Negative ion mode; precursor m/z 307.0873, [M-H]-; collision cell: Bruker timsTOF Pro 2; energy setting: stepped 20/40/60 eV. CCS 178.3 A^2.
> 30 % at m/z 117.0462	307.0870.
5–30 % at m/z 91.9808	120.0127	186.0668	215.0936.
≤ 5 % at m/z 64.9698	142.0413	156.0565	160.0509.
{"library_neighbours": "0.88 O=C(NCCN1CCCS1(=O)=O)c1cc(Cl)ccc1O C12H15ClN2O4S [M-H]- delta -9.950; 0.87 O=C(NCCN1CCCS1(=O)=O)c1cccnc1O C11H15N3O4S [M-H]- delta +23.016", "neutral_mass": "308.0943", "formula": "C13H16N4O3S", "smiles": "O=C(NCCN1CCCS1(=O)=O)c1n[nH]c2ccccc12", "name": "N-[2-(1,1-dioxo-1lambda6,2-thiazolidin-2-yl)ethyl]-1H-indazole-3-carboxamide"}
